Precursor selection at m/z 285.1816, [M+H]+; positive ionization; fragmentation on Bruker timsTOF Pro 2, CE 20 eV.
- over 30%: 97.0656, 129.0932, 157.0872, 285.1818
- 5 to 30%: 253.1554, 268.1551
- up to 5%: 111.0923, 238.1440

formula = C14H24N2O4
fragments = 268.1551 C14H22NO4+, 253.1554 C13H21N2O3+, 157.0872 C8H13O3+, 129.0932 C7H13O2+, 97.0656 C6H9O+
rdbe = 4
smiles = COCC1(C(=O)N2CCCC(C(N)=O)C2)CCOCC1
